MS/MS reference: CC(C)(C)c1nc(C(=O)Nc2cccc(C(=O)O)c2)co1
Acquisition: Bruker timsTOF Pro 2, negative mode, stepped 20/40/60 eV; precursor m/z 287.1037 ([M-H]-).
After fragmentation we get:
287.103	999
243.113	671
187.051	457
124.077	71
92.049	65
